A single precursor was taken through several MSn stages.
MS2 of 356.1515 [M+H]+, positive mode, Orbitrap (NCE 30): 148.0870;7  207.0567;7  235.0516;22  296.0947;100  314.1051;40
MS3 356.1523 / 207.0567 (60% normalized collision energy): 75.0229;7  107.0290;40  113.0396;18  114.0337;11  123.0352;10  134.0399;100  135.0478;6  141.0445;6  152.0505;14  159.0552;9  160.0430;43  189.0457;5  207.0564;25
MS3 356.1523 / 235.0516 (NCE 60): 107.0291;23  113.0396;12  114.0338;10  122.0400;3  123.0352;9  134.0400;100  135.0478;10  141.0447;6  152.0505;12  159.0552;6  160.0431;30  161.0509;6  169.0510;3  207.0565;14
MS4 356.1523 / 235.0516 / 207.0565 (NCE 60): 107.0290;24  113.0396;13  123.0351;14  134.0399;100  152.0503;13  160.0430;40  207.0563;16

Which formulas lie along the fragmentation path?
C18H19FN5O2+, minus C4H12FN3 gives C14H7N2O2+, minus CO gives C13H7N2O+
- Chemical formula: C18H18FN5O2
- Can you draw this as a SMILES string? CC(C)N(C(=O)c1nn(-c2ccc(F)cc2)ccc1=O)c1cnn(C)c1
